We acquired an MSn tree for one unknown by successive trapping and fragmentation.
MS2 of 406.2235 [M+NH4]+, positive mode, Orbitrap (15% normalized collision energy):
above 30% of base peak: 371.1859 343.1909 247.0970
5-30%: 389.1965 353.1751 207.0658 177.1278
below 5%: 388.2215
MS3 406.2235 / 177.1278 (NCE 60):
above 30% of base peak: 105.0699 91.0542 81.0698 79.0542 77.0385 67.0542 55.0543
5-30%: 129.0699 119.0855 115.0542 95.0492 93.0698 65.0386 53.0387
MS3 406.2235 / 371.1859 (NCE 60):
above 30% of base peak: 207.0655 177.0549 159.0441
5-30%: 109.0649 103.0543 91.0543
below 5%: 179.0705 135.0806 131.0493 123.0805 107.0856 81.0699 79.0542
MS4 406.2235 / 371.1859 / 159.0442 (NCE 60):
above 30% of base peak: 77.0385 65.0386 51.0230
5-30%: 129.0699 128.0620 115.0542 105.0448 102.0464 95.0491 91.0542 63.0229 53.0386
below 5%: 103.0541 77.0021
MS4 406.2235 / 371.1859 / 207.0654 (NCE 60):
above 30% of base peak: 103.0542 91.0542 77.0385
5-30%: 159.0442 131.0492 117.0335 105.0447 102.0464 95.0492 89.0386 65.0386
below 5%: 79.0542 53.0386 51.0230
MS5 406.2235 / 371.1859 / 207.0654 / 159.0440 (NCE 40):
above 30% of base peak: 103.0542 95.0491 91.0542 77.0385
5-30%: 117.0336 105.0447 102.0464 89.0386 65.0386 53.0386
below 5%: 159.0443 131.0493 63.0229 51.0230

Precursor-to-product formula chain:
C22H32NO6+, minus C10H15NO5 gives C12H17O+
C22H32NO6+, minus H5NO gives C22H27O5+, minus C12H20O3 gives C10H7O2+
C22H32NO6+, minus H5NO gives C22H27O5+, minus C11H16O gives C11H11O4+, minus CH4O2 gives C10H7O2+
{"formula": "C22H28O6", "name": "Mycophenolic acid IV", "smiles": "COc1c(C)c2c(c(O)c1CC=C(C)CCC=C(C)CCC(=O)O)C(=O)OC2"}
